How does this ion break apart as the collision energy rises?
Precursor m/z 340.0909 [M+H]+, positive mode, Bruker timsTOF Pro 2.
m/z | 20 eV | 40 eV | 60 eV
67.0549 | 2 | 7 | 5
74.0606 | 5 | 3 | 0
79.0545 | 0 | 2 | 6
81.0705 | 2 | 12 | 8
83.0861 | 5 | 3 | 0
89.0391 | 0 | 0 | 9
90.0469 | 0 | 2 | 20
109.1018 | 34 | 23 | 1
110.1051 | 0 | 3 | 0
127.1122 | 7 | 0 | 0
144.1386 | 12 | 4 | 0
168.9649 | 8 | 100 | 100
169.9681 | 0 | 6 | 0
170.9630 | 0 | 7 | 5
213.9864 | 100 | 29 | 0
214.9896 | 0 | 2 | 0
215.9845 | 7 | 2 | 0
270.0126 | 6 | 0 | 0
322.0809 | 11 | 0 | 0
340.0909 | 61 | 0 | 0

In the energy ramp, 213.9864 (C8H9BrNO+) starts as the base peak and 168.9649 (C7H6Br+) ends as it.
Top-ranked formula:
C16H22BrNO2
Inferred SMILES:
CC(C)C1CC(NC(=O)Cc2ccccc2Br)CCO1
Which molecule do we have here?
2-(2-bromophenyl)-N-[2-(propan-2-yl)oxan-4-yl]acetamide
